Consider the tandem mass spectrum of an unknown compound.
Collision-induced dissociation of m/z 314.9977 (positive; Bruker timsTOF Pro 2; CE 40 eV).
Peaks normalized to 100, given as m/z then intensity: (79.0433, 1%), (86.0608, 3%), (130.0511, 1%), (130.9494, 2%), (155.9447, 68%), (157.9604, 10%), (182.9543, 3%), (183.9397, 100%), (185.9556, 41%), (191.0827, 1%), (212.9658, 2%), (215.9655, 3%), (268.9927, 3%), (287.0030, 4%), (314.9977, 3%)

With [M+H]+ as the ion type, we get M = 314.9977 - 1.0073 = 313.9904.
Allowing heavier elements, C11H11BrN2O4 fits at +0.7 ppm (RDBE 7).
Consistent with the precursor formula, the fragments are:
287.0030 C10H12BrN2O3+, loss of carbon monoxide (CO)
185.9556 C6H5BrNO+, loss of C5H7NO3
183.9397 C6H3BrNO+, loss of C5H9NO3
182.9543 C6H4BrN2+, loss of C5H8O4
157.9604 C5H5BrN+, loss of C6H7NO4
155.9447 C5H3BrN+, loss of C6H9NO4
We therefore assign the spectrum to O=C(O)C1CN(C(=O)c2cncc(Br)c2)CCO1, a compound of formula C11H11BrN2O4.
